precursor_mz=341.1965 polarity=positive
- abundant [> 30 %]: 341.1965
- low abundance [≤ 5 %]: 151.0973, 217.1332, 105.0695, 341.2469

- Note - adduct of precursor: [M+H]+
- Give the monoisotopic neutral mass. 340.1899
- Top-ranked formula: C19H24N4O2
- Formula, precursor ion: C19H25N4O2+
- Anyone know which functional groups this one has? alcohol; benzene ring; pyrazole; pyrimidine
- What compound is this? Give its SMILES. CCc1nn2c(NCCOCCO)cc(C)nc2c1-c1ccccc1
- Substance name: 2-(2-((2-ethyl-5-methyl-3-phenylpyrazolo[1,5-a]pyrimidin-7-yl)amino)ethoxy)ethanol
- Which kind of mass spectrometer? Orbitrap ID-X
- Collision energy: 20% (normalized)
